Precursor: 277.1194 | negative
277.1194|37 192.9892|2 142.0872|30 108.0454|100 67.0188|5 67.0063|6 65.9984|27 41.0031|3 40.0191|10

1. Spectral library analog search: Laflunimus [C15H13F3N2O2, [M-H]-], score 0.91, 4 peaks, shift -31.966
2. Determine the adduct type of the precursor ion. [M-H]-
3. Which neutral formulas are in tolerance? C14H18N2O4 (+0.1 ppm), C12H20F2N2OS (+0.8 ppm), C8H19N6O3P (+3.8 ppm); 10 CHNOPSFCl formulas within 5 ppm
4. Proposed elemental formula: C14H18N2O4
5. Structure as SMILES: O=C(O)CC1CCN(C(=O)c2cc(C3CC3)on2)CC1
6. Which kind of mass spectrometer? Orbitrap ID-X, MSn scans merged into one pseudo-MS2
7. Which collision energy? NCE 20/30/40/60 merged
